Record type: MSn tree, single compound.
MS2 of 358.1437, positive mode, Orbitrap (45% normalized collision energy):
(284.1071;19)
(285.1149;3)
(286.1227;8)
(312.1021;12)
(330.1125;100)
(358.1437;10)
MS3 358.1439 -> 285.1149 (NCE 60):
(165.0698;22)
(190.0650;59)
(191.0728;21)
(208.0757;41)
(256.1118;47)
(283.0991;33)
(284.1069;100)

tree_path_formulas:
C23H20NO3+ -(C3H5O2)-> C20H15NO+
{"adduct": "[M+H]+", "formula": "C23H19NO3", "smiles": "CCOC(=O)Cc1cc(-c2ccccc2O)nc2ccc3ccccc3c12"}
